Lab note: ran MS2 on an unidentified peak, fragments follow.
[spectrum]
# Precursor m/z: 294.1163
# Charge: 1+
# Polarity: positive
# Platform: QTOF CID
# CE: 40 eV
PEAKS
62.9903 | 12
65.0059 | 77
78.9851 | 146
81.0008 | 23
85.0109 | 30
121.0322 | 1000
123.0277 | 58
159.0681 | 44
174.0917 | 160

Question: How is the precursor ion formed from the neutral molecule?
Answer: [M+H]+
Question: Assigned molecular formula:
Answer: C15H19NO3S
Question: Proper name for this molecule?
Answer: 2-ethyl-4-(3-methanesulfonylpropoxy)quinoline
Question: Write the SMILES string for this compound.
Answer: CCc1cc(OCCCS(C)(=O)=O)c2ccccc2n1
